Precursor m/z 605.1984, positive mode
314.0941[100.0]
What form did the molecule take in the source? [2M+Na]+. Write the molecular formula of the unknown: C14H17N3O2S. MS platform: Bruker timsTOF Pro 2. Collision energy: 40 eV. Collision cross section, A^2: 243.0.
